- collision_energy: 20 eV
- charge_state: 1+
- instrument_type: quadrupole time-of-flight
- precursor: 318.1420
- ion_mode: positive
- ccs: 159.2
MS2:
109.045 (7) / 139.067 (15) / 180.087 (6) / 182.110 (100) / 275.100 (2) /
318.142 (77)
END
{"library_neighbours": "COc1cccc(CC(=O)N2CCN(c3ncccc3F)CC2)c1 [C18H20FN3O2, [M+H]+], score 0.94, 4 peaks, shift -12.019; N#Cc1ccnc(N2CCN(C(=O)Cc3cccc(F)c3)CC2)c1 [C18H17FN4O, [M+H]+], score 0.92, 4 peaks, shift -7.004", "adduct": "[M+H]+", "candidate_formulas": "C17H17F2N3O (+2.4 ppm), C10H25FN3O3PS (+2.8 ppm), C17H20FN3S (-4.6 ppm), C12H23F3NO3P (-6.4 ppm), C16H19N3O4 (-8.9 ppm); 38 CHNOPSFCl formulas within 10 ppm", "formula": "C17H17F2N3O", "name": "2-(2-fluorophenyl)-1-[4-(3-fluoropyridin-2-yl)piperazin-1-yl]ethan-1-one", "smiles": "O=C(Cc1ccccc1F)N1CCN(c2ncccc2F)CC1"}
